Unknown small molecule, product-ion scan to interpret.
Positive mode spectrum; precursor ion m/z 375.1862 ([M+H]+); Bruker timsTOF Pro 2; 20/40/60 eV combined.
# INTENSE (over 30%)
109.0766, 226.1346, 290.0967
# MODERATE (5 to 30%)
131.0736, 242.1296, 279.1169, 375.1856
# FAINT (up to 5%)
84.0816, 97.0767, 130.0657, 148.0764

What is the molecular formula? C19H26N4O2S. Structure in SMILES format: O=S(=O)(c1ccc2c(c1)CCN2Cc1cc(C)nn1C)N1CCCCC1. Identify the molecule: 1-[(1,3-dimethyl-1H-pyrazol-5-yl)methyl]-5-(piperidine-1-sulfonyl)-2,3-dihydro-1H-indole.
